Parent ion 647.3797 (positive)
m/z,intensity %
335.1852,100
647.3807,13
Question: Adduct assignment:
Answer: [2M+Na]+
Question: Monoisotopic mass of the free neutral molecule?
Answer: 312.1950
Question: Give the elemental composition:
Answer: C18H24N4O
Question: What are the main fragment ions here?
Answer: 335.1852 C18H24N4NaO+
Question: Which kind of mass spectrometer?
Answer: Bruker timsTOF Pro 2
Question: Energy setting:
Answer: 20 eV
Question: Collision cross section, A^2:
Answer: 257.5
